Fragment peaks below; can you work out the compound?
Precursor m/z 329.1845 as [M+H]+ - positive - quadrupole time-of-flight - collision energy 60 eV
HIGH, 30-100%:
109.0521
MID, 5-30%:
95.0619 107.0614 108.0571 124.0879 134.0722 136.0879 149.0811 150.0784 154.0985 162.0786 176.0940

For [M+H]+ the neutral molecule weighs 329.1845 - 1.0073 = 328.1772.
With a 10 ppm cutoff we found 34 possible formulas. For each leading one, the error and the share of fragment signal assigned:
C12H21FN8O2 +0.2 ppm, 100%
C13H25N6O2P -1.3 ppm, 100%
C15H20N8O +3.7 ppm, 100%
C14H24N4O5 +7.8 ppm, 100%
Coverage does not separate C15H20N8O from C14H24N4O5; the formula is C15H20N8O (+3.7 ppm, RDBE 10).
Product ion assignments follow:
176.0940 C8H10N5+, loss of C7H11N3O
154.0985 C7H12N3O+, loss of C8H9N5
150.0784 C6H8N5+, loss of C9H13N3O
149.0811 C7H9N4+, loss of C8H12N4O
136.0879 C7H10N3+, loss of C8H11N5O
134.0722 C7H8N3+, loss of C8H13N5O
108.0571 C5H6N3+, loss of C10H15N5O
Best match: C(C1CN(c2cc(C)nc3ncnn23)CCO1)n1nc(C)nc1C [C15H20N8O]
